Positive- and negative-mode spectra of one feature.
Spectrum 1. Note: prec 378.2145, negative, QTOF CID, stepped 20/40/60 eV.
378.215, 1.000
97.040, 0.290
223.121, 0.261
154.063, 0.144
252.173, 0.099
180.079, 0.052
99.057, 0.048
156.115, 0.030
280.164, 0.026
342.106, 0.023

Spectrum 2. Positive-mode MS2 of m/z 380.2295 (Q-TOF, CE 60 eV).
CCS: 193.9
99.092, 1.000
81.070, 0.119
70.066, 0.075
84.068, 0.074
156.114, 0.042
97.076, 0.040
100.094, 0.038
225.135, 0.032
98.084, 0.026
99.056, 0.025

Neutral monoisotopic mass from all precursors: 379.2218 from 378.2145 as [M-H]-; 379.2222 from 380.2295 as [M+H]+.
{"formula": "C18H29N5O4", "fragments": "from the [M+H]+ precursor, 156.114 C7H14N3O+; 99.092 C5H11N2+; 84.068 C4H8N2+; 81.070 C6H9+; 70.066 C4H8N+", "smiles": "Cc1cc(NC(=O)CN2CCN(C(=O)CNC(=O)CCC(C)C)CC2)no1"}
